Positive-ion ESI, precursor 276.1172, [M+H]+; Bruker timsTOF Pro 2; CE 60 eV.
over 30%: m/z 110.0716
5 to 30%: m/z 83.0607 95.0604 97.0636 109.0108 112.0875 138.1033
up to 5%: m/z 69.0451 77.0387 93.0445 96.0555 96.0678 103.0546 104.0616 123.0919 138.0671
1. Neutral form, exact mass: 275.1092
2. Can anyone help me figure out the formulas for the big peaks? 112.0875 C5H10N3+; 110.0716 C5H8N3+; 109.0108 C6H5S+; 95.0604 C5H7N2+; 83.0607 C4H7N2+
3. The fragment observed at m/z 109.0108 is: C6H5S+
4. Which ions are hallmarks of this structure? 77.0387 = phenyl
5. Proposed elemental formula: C14H17N3OS
6. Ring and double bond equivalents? 8
7. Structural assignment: Cc1cc(NC(=O)C(C)Sc2ccccc2)n(C)n1
